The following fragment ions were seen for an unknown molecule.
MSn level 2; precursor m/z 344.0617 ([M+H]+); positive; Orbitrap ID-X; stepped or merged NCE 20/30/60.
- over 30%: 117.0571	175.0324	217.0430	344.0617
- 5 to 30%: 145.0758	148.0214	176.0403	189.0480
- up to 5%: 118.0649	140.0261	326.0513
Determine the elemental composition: C17H14ClN3OS. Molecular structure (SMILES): O=C(CSc1ncc(-c2ccccc2)[nH]1)Nc1cccc(Cl)c1.
